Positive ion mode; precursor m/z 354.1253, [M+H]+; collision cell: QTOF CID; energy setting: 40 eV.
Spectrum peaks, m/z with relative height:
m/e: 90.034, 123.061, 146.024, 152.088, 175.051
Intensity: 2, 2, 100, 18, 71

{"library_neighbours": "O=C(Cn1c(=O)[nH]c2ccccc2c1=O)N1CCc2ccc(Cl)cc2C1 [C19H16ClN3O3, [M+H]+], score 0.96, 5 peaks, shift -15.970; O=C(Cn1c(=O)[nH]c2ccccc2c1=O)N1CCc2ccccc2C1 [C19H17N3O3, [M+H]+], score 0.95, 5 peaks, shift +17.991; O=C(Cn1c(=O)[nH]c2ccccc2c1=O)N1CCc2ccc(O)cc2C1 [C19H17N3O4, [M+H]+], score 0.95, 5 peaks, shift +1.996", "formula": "C19H16FN3O3", "smiles": "O=C(Cn1c(=O)[nH]c2ccccc2c1=O)N1CCc2ccc(F)cc2C1"}
